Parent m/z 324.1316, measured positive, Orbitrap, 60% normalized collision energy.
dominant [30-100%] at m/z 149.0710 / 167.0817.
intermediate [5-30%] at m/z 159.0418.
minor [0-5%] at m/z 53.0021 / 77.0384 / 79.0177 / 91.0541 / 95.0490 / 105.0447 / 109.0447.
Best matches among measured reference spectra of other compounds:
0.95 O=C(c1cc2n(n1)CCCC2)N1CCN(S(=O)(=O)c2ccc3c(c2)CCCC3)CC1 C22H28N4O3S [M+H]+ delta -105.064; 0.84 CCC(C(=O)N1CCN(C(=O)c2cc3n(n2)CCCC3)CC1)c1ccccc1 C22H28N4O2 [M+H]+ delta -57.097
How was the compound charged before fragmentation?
[M+H]+
Candidate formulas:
C10H18FN5O6 (+0.7 ppm), C16H16F3N3O (-0.7 ppm), C8H20F3N5O3S (+1.3 ppm), C13H23ClFN3OS (+2.7 ppm), C19H15F2N3 (+2.8 ppm); 20 CHNOPSFCl formulas within 5 ppm
Which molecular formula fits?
C16H16F3N3O
Which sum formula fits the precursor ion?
C16H17F3N3O+
Q: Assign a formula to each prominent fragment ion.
159.0418 C8H6F3+, 149.0710 C8H9N2O+, 91.0541 C7H7+
Loss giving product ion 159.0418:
C8H11N3O
Inferred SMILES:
O=C(NCc1cccc(C(F)(F)F)c1)c1cc2n(n1)CCCC2
Substance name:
N-{[3-(TRIFLUOROMETHYL)PHENYL]METHYL}-4H,5H,6H,7H-PYRAZOLO[1,5-A]PYRIDINE-2-CARBOXAMIDE
